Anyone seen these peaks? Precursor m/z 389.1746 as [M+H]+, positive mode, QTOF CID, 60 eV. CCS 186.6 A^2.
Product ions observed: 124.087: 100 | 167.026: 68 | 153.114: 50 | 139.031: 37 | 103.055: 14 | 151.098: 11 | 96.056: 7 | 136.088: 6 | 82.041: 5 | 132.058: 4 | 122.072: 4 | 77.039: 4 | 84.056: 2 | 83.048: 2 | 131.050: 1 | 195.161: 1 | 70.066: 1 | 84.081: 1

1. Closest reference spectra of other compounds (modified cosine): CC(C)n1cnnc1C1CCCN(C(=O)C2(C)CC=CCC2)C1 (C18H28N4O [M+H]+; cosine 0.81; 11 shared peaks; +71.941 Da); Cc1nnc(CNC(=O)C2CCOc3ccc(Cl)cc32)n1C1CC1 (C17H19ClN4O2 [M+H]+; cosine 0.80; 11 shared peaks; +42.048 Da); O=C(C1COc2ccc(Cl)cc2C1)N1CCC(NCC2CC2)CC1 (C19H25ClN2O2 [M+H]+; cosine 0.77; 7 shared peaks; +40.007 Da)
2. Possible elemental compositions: C10H28N8O4S2 (-0.4 ppm), C20H25ClN4O2 (+1.9 ppm), C20H27F3O2S (-2.7 ppm), C22H25FO5 (-3.3 ppm), C23H23F3O2 (+5.9 ppm); 108 CHNOPSFCl formulas within 10 ppm
3. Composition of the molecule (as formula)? C20H25ClN4O2
4. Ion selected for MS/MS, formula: C20H26ClN4O2+
5. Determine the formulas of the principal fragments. 167.026 C9H8ClO+; 153.114 C7H13N4+; 139.031 C8H8Cl+; 124.087 C6H10N3+; 103.055 C8H7+
6. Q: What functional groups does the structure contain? amide; benzene ring; piperidine; aryl chloride
7. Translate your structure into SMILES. CC(C)n1cnnc1C1CCCN(C(=O)Cc2cc(Cl)cc3c2OCC3)C1
